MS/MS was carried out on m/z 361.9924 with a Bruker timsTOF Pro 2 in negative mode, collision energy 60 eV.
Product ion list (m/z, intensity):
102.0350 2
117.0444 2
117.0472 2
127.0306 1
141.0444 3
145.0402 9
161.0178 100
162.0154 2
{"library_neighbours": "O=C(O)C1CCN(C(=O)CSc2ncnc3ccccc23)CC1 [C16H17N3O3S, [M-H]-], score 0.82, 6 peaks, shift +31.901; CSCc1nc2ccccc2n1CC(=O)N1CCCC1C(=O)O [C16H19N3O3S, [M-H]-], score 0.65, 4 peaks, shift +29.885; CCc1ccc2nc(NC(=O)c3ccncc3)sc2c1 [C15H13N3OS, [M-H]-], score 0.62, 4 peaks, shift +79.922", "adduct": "[M-H]-", "formula": "C16H11Cl2N3OS", "smiles": "n1cnc(SCC(=O)Nc2ccc(Cl)cc2Cl)c2ccccc12"}
